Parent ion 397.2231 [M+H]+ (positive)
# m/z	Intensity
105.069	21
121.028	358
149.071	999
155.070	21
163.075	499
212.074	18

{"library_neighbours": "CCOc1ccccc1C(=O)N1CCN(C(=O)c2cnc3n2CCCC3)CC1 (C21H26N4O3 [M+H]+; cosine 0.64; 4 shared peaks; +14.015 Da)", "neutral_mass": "396.2161", "formula": "C22H28N4O3", "fragments": "163.075 C10H11O2+; 149.071 C8H9N2O+; 121.028 C7H5O2+", "smiles": "CC(C)Oc1ccc(C(=O)N2CCN(C(=O)c3cnn4c3CCCC4)CC2)cc1", "instrument": "Orbitrap ID-X", "collision_energy": "NCE 30"}
